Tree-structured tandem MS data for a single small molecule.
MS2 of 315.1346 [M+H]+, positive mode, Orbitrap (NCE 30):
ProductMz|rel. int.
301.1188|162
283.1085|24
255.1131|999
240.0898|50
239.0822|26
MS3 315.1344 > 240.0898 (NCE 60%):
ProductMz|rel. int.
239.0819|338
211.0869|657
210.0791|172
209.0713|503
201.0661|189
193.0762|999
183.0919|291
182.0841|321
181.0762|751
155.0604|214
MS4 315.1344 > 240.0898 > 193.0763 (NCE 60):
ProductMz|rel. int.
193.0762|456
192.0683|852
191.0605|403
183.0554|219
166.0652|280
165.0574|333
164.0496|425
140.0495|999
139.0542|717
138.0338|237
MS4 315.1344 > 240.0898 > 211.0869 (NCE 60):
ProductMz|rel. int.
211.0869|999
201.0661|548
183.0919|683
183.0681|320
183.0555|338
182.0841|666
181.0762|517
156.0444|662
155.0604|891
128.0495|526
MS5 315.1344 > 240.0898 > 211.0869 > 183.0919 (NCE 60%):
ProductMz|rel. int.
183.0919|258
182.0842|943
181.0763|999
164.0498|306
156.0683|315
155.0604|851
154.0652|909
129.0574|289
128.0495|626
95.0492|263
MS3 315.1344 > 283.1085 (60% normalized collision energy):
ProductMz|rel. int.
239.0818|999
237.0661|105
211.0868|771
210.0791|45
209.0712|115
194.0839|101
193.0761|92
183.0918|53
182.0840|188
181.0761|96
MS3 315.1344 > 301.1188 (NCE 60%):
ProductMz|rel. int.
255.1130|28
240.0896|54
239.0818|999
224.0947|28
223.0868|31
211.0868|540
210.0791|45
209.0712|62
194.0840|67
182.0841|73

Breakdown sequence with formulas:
C17H19N2O4+ -(C3H7O2)-> C14H12N2O2+ -(CH3O2)-> C13H9N2+
C17H19N2O4+ -(C3H7O2)-> C14H12N2O2+ -(CHO)-> C13H11N2O+ -(CO)-> C12H11N2+
C17H19N2O4+ -(CH4O)-> C16H15N2O3+
C17H19N2O4+ -(CH2)-> C16H17N2O4+
Elemental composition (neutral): C17H18N2O4
Proposed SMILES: CCc1c(C(=O)OC)ncc2[nH]c3cc(OC)c(OC)cc3c12
Identify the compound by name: DMCM
